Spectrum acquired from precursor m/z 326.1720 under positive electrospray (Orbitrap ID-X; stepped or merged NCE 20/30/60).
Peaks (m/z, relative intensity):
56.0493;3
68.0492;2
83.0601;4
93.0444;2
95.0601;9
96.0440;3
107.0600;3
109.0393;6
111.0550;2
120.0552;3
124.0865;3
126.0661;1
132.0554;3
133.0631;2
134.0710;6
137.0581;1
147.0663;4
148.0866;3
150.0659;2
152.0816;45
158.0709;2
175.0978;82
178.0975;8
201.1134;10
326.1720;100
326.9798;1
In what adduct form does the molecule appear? [M+H]+. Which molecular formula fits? C16H19N7O. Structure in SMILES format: COc1ccnc(N2CCN(c3nccn4nc(C)cc34)CC2)n1. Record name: 4-methoxy-2-(4-{2-methylpyrazolo[1,5-a]pyrazin-4-yl}piperazin-1-yl)pyrimidine.
